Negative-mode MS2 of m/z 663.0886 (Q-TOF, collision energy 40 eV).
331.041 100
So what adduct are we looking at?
[2M-H]-
Neutral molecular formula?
C15H12N2O5S
Calculated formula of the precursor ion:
C30H23N4O10S2-
Unsaturation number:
11
